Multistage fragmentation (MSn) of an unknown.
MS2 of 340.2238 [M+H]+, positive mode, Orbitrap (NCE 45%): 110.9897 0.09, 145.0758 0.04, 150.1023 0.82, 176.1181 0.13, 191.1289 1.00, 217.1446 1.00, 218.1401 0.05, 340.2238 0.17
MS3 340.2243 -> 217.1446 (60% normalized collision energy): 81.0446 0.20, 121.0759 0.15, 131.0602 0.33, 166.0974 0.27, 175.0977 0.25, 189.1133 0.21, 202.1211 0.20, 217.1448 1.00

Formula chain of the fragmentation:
C18H26N7+ -(C6H9N3)-> C12H17N4+
{"formula": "C18H25N7", "smiles": "CCc1cc(N2CCN(c3nccc(N4CCCC4)n3)CC2)ncn1"}
